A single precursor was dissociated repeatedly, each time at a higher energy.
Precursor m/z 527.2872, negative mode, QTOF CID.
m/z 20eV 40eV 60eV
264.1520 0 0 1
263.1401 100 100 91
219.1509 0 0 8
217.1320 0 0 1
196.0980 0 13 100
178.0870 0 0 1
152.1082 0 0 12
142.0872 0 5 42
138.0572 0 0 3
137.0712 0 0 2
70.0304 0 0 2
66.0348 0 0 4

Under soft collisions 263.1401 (C14H19N2O3-) leads; under hard collisions 196.0980 (C10H14NO3-) leads.
{"adduct": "[2M-H]-", "fragments": "263.1401 C14H19N2O3-; 196.0980 C10H14NO3-; 152.1082 C9H14NO-; 142.0872 C7H12NO2-", "formula": "C14H20N2O3", "smiles": "O=C(CCn1cccc1)NC1CCC(C(=O)O)CC1"}
